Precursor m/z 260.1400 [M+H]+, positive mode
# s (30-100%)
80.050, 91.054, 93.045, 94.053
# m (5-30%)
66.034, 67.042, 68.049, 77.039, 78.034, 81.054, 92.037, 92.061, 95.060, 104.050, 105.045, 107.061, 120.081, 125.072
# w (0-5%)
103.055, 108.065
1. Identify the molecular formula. C14H17N3O2
2. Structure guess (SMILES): Cc1cccc(NC(=O)Cn2cc(CCO)cn2)c1
3. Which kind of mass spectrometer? Bruker timsTOF Pro 2
4. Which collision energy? 60 eV
5. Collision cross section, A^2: 164.3
